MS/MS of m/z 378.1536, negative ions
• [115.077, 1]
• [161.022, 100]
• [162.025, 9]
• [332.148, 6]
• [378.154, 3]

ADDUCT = [M+HCOO]-
FORMULA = C16H22F3NO3
NEUTRAL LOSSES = CH2O2 (formic acid from the adduct) to 332.148
SMILES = c1cc(OCC(O)CNC(=O)CC(C)(C)C)ccc1C(F)(F)F
INSTRUMENT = Bruker timsTOF Pro 2
COLLISION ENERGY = 20 eV
CCS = 188.3
